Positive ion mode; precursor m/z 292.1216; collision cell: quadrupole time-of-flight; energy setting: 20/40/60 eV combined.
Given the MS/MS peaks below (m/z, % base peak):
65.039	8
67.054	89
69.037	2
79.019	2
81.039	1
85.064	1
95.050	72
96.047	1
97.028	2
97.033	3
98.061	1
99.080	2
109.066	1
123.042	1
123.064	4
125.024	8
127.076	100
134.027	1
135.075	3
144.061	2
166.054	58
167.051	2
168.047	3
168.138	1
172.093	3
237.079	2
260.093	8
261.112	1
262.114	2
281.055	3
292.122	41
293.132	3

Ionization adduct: [M+H]+. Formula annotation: C12H21NO5S. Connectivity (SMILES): COC1CCC(C(=O)NC2CS(=O)(=O)CC2OC)C1. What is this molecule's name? 3-methoxy-N-(4-methoxy-1,1-dioxo-1lambda6-thiolan-3-yl)cyclopentane-1-carboxamide.
